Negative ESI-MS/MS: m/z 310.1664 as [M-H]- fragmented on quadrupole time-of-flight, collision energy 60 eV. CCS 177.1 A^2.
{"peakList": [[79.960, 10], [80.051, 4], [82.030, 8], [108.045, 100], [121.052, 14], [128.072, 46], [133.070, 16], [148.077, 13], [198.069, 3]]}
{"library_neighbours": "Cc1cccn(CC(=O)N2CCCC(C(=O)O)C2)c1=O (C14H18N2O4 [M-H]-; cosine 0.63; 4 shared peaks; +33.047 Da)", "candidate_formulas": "C16H25NO5 (+1.3 ppm), C9H23ClFN9 (-3.9 ppm), C16H26ClN3O (-8.9 ppm); 20 CHNOPSFCl formulas within 10 ppm", "formula": "C16H25NO5", "fragments": "148.077 C9H10NO-; 128.072 C6H10NO2-; 108.045 C6H6NO-; 82.030 C4H4NO-; 80.051 C5H6N-", "name": "(2S)-2-[1-(2-ethoxycyclopropanecarbonyl)piperidin-4-yl]oxolane-3-carboxylic acid", "smiles": "O=C(O)C1CCOC1C1CCN(C(=O)C2CC2OCC)CC1"}
